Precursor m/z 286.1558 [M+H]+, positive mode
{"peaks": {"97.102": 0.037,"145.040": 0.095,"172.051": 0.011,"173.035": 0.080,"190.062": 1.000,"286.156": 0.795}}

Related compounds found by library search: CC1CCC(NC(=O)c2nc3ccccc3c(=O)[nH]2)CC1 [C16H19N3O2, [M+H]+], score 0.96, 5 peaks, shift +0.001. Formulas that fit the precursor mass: C16H19N3O2 (+2.8 ppm), C11H20ClN7 (+5.8 ppm), C8H24ClN7S (-6.0 ppm); 21 CHNOPSFCl formulas within 10 ppm. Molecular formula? C16H19N3O2. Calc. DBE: 9. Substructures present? amide; benzene ring; pyrimidine. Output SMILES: c1(C(=O)NC2CCCCCC2)nc2ccccc2c(=O)[nH]1. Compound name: N-cycloheptyl-4-oxo-3,4-dihydroquinazoline-2-carboxamide. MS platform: Bruker timsTOF Pro 2. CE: 20 eV. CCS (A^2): 172.3.
